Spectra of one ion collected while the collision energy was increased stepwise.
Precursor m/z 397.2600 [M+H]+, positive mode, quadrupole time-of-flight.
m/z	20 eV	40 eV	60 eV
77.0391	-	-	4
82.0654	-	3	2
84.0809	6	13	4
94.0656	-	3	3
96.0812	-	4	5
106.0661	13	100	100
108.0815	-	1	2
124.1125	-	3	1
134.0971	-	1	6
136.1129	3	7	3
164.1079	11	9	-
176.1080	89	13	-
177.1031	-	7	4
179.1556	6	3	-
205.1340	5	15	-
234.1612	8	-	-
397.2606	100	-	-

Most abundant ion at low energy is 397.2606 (C23H33N4O2+); at high energy it is 106.0661 (C7H8N+).
formula: C23H32N4O2
smiles: c1cc(CNC(=O)N2CCC(n3c(C)ccc3C)CC2)ccc1NC(=O)C(C)C
name: 4-(2,5-dimethyl-1H-pyrrol-1-yl)-N-{[4-(2-methylpropanamido)phenyl]methyl}piperidine-1-carboxamide
